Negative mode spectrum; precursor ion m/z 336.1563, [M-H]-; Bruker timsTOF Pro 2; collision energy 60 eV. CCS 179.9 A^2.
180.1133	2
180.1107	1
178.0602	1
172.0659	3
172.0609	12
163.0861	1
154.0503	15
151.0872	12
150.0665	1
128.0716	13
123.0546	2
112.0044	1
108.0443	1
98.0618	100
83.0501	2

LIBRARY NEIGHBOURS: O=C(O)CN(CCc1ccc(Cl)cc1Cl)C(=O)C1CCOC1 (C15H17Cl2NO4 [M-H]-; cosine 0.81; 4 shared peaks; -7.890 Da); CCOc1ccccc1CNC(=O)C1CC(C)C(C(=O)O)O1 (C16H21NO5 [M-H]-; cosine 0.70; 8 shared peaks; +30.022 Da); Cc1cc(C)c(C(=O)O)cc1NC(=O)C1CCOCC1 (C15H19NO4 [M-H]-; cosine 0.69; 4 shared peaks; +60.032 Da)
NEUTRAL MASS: 337.1638
CANDIDATE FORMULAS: C16H23N3O5 (-0.6 ppm), C11H24ClN7O3 (+2.0 ppm), C20H23N3S (+6.8 ppm); 37 CHNOPSFCl formulas within 10 ppm
FORMULA: C16H23N3O5
SMILES: CCc1n[nH]c(=O)c(CNC(=O)C2CC(C)C(C(=O)O)O2)c1CC
